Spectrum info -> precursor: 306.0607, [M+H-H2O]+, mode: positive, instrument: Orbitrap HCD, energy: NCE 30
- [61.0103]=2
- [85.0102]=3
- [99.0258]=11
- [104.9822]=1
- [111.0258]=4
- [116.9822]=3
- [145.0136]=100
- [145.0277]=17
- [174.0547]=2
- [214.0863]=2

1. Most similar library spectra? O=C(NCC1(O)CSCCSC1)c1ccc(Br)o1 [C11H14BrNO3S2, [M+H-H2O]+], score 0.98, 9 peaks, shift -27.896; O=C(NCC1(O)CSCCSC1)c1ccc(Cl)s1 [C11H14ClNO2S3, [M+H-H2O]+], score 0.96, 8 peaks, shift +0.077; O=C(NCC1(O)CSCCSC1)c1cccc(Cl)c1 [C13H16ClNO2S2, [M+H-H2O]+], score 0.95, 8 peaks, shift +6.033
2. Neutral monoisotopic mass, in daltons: 323.0650
3. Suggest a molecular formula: C15H17NO3S2
4. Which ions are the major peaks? 145.0277 C9H5O2+; 145.0136 C6H9S2+; 116.9822 C4H5S2+; 111.0258 C6H7S+; 99.0258 C5H7S+
5. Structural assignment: O=C(NCC1(O)CSCCSC1)c1cc2ccccc2o1
